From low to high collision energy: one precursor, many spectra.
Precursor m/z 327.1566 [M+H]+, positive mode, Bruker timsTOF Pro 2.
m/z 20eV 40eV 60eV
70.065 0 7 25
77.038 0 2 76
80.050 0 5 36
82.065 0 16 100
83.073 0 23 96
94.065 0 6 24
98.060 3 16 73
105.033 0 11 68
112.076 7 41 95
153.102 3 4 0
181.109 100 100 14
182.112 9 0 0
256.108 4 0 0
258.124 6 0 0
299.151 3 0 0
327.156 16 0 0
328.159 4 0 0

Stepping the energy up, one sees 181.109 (C8H13N4O+) lose its lead to 82.065 (C5H8N+).
1. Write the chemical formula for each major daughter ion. 181.109 C8H13N4O+; 112.076 C6H10NO+; 98.060 C5H8NO+; 94.065 C6H8N+; 83.073 C5H9N+; 82.065 C5H8N+; 80.050 C5H6N+; 77.038 C6H5+
2. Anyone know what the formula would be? C16H18N6O2
3. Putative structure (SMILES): c1ccc(-c2nnc(CN3CCOC(Cn4ccnn4)C3)o2)cc1
